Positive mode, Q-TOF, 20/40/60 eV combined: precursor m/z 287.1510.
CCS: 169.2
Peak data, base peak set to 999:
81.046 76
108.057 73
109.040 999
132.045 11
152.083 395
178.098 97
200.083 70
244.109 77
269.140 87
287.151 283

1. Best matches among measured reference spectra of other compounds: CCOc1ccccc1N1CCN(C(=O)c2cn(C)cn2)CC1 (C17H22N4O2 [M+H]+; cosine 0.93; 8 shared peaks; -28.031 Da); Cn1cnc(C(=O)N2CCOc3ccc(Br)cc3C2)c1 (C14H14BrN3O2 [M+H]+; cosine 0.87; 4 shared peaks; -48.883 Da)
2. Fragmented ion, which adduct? [M+H]+
3. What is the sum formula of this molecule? C15H18N4O2
4. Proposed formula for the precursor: C15H19N4O2+
5. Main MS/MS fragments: 178.098 C9H12N3O+; 152.083 C7H10N3O+; 109.040 C5H5N2O+
6. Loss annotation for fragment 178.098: C6H7NO
7. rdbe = 9
8. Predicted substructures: amide, phenol, aniline nitrogen, benzene ring, piperazine, imidazole
9. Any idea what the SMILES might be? C(=O)(c1cn(C)cn1)N1CCN(c2ccccc2O)CC1
